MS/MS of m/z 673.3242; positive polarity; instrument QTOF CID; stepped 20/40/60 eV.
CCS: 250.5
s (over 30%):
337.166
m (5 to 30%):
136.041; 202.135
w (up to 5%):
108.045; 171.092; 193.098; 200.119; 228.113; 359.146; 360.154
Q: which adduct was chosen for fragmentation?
[2M+H]+
Best-fit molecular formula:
C19H20N4O2
Tentative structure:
N#Cc1ccccc1N1CCCN(C(=O)c2conc2C2CC2)CC1
Title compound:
2-[4-(3-cyclopropyl-1,2-oxazole-4-carbonyl)-1,4-diazepan-1-yl]benzonitrile
